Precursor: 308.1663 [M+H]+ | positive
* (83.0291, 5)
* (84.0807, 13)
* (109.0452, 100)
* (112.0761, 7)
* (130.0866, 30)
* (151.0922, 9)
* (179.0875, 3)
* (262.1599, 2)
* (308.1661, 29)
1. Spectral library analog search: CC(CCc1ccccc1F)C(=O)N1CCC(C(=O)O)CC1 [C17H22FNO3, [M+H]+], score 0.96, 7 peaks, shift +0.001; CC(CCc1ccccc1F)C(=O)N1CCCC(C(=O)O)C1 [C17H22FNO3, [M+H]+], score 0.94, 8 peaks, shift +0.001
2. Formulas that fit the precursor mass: C17H22FNO3 (+2.1 ppm), C13H21N7S (+3.6 ppm), C10H19F2N7O2 (+7.1 ppm); 21 CHNOPSFCl formulas within 10 ppm
3. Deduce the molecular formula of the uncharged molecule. C17H22FNO3
4. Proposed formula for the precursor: C17H23FNO3+
5. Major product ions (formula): 130.0866 C6H12NO2+, 109.0452 C7H6F+, 84.0807 C5H10N+
6. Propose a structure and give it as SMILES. CC(CCc1ccccc1F)C(=O)N1CCC(C)(C(=O)O)C1
7. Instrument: Bruker timsTOF Pro 2
8. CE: 20/40/60 eV combined
9. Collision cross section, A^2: 166.6
